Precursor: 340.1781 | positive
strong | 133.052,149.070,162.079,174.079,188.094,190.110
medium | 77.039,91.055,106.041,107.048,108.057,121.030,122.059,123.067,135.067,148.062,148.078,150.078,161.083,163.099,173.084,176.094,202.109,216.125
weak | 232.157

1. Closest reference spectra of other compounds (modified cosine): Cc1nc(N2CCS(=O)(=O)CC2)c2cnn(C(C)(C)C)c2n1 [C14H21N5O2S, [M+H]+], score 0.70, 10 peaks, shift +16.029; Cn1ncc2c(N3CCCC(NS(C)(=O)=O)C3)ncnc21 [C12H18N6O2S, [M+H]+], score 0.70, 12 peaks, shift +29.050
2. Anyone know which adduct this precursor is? [M+H]+
3. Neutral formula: C18H21N5O2
4. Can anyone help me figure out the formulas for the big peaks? 190.110 C9H12N5+, 188.094 C9H10N5+, 176.094 C8H10N5+, 174.079 C8H8N5+, 162.079 C7H8N5+, 150.078 C6H8N5+, 135.067 C6H7N4+, 133.052 C6H5N4+
5. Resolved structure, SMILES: CCCN(CC1COc2ccccc2O1)c1ncnc2c1ncn2C
6. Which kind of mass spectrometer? Bruker timsTOF Pro 2
7. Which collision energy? 60 eV
8. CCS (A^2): 176.6
